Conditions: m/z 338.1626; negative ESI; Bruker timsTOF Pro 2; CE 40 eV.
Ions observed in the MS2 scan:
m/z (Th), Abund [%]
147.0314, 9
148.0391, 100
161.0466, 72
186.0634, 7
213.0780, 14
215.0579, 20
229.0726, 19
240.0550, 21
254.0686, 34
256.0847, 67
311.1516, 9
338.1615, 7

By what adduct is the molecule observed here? [M-H]-
Deduce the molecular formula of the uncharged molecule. C18H21N5O2
Substructures: aniline nitrogen, pyridine, pyrimidine
Can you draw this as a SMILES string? Cc1noc2ncnc(NCc3ccnc(OC4CCCCC4)c3)c12
